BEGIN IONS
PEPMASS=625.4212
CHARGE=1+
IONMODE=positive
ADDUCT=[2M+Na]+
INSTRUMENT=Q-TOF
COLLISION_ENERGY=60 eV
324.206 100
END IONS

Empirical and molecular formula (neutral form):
C18H27N3O
